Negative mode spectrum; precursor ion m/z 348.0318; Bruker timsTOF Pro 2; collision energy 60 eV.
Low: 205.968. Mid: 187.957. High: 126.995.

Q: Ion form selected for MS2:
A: [M-H]-
Q: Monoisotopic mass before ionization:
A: 349.0387
Q: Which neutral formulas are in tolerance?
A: C10H11N3O11 (-0.8 ppm), C13H16ClNO6S (+1.1 ppm), C10H15Cl2F2N3O4 (-4.8 ppm), C9H12ClN7O4S (+8.8 ppm); 119 CHNOPSFCl formulas within 10 ppm
Q: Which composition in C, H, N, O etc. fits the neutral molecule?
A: C13H16ClNO6S
Q: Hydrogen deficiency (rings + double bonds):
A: 6
Q: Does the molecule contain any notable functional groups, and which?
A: carboxylic acid, sulfonamide, benzene ring, aryl chloride
Q: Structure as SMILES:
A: O=C(O)CNS(=O)(=O)c1cc(Cl)ccc1OCC1CCOC1
